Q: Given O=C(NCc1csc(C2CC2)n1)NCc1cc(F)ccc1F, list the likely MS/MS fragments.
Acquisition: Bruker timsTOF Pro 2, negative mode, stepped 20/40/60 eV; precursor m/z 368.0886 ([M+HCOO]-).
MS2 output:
80.0496 2
93.0133 9
99.0261 13
113.0202 16
153.0488 100
163.0327 4
322.0815 26
Collision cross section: 190.9
